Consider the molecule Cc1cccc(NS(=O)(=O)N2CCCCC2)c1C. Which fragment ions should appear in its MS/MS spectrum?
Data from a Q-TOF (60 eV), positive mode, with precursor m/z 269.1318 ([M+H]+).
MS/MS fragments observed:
77.039 (I=100)
80.049 (I=9)
84.081 (I=9)
91.055 (I=37)
93.058 (I=13)
93.070 (I=11)
103.055 (I=35)
104.054 (I=9)
106.065 (I=13)
118.066 (I=11)
119.073 (I=10)
120.081 (I=45)
CCS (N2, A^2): 157.9
